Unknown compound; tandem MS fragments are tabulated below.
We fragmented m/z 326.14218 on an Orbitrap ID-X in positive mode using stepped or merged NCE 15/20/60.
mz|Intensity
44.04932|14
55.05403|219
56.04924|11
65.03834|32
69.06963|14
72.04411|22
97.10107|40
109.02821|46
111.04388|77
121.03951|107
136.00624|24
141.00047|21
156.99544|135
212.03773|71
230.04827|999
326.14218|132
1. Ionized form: [M+H]+
2. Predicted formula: C16H23NO4S
3. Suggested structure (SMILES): CC1CCC(N(C)C(=O)CS(=O)(=O)c2ccc(O)cc2)CC1
4. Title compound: 2-(4-hydroxybenzenesulfonyl)-N-methyl-N-(4-methylcyclohexyl)acetamide
